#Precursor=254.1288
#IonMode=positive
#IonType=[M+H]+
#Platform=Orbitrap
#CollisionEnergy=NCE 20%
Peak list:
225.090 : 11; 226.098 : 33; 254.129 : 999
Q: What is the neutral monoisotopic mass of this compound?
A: 253.1215
Q: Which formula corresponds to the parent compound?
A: C15H15N3O
Q: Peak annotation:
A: 226.098 C13H12N3O+
Q: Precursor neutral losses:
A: C2H4 (ethylene) to 226.098
Q: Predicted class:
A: Benzoquinolines
Q: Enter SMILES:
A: CCOc1ccc2nc3cc(N)ccc3c(N)c2c1
Q: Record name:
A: Ethacridine
